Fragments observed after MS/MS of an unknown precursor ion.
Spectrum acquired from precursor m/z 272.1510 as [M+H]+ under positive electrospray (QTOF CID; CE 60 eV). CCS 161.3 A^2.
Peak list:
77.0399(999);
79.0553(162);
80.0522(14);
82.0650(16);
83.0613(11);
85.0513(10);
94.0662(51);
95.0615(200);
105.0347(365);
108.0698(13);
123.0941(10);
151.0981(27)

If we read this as [M+H]+, the neutral should be 272.1510 - 1.0073 = 271.1437 Da.
The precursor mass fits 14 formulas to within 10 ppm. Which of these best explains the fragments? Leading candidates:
C14H17N5O +1.5 ppm, 99%
C11H18FN5O2 -2.7 ppm, 100%
C12H22N3O2P -4.6 ppm, 99%
Parsimony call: C14H17N5O (+1.5 ppm, RDBE 9) beats C11H18FN5O2, which covers the fragments equally but needs more heteroatom kinds.
Fragment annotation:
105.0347 C7H5O+, loss of C7H13N5; benzoyl
94.0662 C6H8N+, loss of C8H10N4O
79.0553 C6H7+, loss of C8H11N5O
77.0399 C6H5+, loss of C8H13N5O; phenyl
Best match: N-[1-(2-methyl-2H-1,2,3,4-tetrazol-5-yl)cyclopentyl]benzamide (C14H17N5O), SMILES c1ccc(C(=O)NC2(c3nnn(C)n3)CCCC2)cc1
